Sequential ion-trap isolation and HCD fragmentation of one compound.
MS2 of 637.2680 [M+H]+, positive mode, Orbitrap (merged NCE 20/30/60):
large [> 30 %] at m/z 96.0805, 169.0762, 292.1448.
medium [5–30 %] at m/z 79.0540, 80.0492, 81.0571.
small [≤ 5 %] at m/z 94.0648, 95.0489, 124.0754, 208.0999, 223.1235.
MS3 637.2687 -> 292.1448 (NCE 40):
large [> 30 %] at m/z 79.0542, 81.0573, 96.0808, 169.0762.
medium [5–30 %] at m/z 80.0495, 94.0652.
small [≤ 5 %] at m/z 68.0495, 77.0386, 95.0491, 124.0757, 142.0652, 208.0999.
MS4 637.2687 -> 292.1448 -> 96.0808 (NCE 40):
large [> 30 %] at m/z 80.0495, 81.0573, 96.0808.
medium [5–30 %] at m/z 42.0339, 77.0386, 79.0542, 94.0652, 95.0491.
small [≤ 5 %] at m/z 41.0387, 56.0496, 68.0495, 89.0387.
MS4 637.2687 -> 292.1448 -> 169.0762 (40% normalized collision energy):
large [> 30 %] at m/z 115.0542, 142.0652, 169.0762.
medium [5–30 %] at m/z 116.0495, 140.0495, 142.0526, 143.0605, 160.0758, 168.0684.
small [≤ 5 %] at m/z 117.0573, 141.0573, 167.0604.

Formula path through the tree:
C32H36F3N8OS+ -(C14H18F3N5S)-> C18H18N3O+ -(C12H8N2O)-> C6H10N+
C32H36F3N8OS+ -(C14H18F3N5S)-> C18H18N3O+ -(C7H9NO)-> C11H9N2+
FORMULA	C32H35F3N8OS
CLASS	Indoles and derivatives / N-alkylindoles
SMILES	CNc1nc(NC2CCN(Cc3ccc4c(cc(C#N)n4CC45CC(NC=O)(C4)C5)c3C)CC2)c2cc(CC(F)(F)F)sc2n1
